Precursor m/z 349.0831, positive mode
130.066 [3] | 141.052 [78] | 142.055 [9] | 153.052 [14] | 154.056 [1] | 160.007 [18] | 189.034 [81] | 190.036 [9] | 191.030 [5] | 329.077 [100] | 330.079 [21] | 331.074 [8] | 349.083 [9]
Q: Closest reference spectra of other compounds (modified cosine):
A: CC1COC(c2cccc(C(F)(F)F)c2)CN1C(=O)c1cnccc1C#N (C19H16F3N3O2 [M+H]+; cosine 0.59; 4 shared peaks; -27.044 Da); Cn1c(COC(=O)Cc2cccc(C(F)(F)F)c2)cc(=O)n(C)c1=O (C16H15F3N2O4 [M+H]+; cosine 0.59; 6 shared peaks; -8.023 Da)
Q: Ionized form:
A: [M+H]+
Q: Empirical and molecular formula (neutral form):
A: C14H15F3N2O3S
Q: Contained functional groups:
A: sulfonamide, benzene ring, trifluoromethyl
Q: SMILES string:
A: Cc1noc(C)c1S(=O)(=O)NCCc1ccc(C(F)(F)F)cc1
Q: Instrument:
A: Bruker timsTOF Pro 2
Q: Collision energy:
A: 20 eV
Q: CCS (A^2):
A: 161.7
